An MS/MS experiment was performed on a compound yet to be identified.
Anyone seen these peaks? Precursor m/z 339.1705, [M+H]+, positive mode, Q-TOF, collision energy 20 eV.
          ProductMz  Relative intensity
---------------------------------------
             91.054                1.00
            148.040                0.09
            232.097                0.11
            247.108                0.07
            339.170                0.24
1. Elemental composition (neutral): C20H22N2O3
2. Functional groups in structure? amide, benzene ring, pyrrolidine
3. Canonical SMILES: NC(=O)c1ccc(C(=O)N2CCC(COCc3ccccc3)C2)cc1
